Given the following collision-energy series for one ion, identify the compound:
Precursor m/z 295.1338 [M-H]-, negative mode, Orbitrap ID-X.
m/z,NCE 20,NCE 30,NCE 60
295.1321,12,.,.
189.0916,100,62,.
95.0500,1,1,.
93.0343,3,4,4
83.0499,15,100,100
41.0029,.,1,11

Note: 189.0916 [C12H13O2-] is the top peak at low CE, replaced by 83.0499 [C5H7O-] once the energy is high.
- Note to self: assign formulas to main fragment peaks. 189.0916 C12H13O2-; 83.0499 C5H7O-; 41.0029 C2HO-
- Suggest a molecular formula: C19H20O3
- So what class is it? Linear diarylheptanoids
- NPClassifier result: Shikimates and Phenylpropanoids / Diarylheptanoids / Linear diarylheptanoids
- 2D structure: O=C(C=CCCc1ccc(O)cc1)CCc1ccc(O)cc1
- Can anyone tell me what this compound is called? Platyphyllenone
- Detected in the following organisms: Betula platyphylla, Alnus japonica, Betula papyrifera and others
